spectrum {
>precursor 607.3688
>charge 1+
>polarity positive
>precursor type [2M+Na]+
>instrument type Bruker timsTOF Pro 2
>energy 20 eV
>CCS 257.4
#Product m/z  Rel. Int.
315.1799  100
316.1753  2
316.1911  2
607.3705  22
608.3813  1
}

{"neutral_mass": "292.1899", "formula": "C15H24N4O2"}
